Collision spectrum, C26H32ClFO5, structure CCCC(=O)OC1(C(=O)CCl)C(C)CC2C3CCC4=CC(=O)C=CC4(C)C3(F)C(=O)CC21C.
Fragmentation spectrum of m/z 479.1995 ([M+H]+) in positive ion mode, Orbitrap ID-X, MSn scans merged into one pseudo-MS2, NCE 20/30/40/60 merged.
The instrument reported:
|M/Z|I(rel)|assignment|
|:---|:---|:---|
|71.0487|100|C4H7O+|
|159.0800|39|C11H11O+|
|189.0696|87||
|251.1425|34|C18H19O+|
|266.1659|59|C19H22O+|
|276.1504|55||
|279.1376|69|C19H19O2+|
|343.1453|48|C21H24ClO2+|
